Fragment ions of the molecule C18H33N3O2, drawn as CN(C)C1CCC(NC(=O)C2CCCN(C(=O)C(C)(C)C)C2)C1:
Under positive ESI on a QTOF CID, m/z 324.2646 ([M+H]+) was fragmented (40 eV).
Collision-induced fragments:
111.0925 (8) <C6H11N2+>
112.0770 (12) <C6H10NO+>
112.1130 (100) <C7H14N+>
129.1034 (11) <C6H13N2O+>
129.1396 (6) <C7H17N2+>
168.1393 (13) <C10H18NO+>
195.1501 (13) <C11H19N2O+>
196.1340 (19) <C11H18NO2+>
213.1606 (7) <C11H21N2O2+>
222.1973 (7) <C13H24N3+>
240.2079 (21) <C13H26N3O+>
324.2655 (58) <C18H34N3O2+>
